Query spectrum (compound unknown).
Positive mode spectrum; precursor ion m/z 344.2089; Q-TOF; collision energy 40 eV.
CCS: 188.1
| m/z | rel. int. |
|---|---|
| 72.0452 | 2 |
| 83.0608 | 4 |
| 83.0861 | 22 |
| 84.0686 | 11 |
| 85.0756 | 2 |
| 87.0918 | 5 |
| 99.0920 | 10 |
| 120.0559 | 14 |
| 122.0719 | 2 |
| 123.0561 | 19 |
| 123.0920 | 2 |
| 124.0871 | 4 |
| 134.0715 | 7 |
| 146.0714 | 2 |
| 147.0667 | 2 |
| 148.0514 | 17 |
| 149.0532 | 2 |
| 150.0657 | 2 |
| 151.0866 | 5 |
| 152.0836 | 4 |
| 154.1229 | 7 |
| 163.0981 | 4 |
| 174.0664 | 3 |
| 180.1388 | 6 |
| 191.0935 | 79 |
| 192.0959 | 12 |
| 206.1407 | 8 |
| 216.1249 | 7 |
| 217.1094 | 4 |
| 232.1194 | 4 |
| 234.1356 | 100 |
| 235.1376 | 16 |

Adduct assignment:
[M+H]+
Neutral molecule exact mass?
343.2008
Assigned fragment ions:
234.1356 C11H16N5O+, 191.0935 C9H11N4O+, 148.0514 C7H6N3O+, 123.0561 C6H7N2O+, 83.0861 C6H11+
Candidate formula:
C18H25N5O2
Functional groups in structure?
amide, tertiary amine, piperazine, pyrazole, pyrimidine
Q: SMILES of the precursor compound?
O=C(CC1CCCC1)N1CCN(Cc2cc(=O)n3nccc3[nH]2)CC1
